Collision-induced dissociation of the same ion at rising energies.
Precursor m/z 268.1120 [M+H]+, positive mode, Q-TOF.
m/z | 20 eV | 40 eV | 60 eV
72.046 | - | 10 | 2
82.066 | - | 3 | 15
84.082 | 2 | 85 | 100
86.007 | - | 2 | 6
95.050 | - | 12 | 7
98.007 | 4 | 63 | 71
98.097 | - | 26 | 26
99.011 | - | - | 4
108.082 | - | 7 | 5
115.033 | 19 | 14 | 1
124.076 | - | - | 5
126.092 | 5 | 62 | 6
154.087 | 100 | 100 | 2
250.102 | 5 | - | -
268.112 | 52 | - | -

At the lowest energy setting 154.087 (C8H12NO2+) is the base peak; at the highest, 84.082 (C5H10N+) is.
Q: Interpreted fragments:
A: 154.087 C8H12NO2+; 126.092 C7H12NO+; 115.033 C4H7N2S+; 98.097 C6H12N+; 98.007 C4H4NS+; 95.050 C6H7O+; 84.082 C5H10N+; 82.066 C5H8N+
Q: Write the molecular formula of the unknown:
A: C12H17N3O2S
Q: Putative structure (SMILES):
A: c1cnc(CNC(=O)C2CCCCN(C)C2=O)s1
Q: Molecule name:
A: 1-methyl-2-oxo-N-[(1,3-thiazol-2-yl)methyl]azepane-3-carboxamide
